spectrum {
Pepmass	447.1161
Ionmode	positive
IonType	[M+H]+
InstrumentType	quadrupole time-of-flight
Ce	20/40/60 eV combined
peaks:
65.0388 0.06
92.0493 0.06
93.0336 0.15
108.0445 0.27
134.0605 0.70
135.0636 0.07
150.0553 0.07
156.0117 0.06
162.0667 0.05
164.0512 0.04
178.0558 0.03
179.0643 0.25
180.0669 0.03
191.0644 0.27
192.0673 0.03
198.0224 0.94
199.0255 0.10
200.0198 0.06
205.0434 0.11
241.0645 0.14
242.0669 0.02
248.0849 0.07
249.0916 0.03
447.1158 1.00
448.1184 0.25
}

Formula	C20H22N4O4S2
Smiles	CC(=O)Nc1ccc(S(=O)(=O)N(C)CC(=O)Nc2nc3c(C)cc(C)cc3s2)cc1
Name	N-(4,6-dimethyl-1,3-benzothiazol-2-yl)-2-(N-methyl-4-acetamidobenzenesulfonamido)acetamide
